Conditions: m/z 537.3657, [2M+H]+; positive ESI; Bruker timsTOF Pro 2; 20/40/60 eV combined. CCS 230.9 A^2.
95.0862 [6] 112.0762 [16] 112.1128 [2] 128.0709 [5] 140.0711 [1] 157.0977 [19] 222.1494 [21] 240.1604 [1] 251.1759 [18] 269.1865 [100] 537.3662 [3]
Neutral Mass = 268.1787
Formula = C14H24N2O3
Precursor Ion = C28H49N4O6+
Fragments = 269.1865 C14H25N2O3+; 222.1494 C13H20NO2+; 157.0977 C7H13N2O2+
Groups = amide; lactam; alcohol
Smiles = CC1(C(=O)NCC2(CO)CCCC2)CCC(=O)NC1
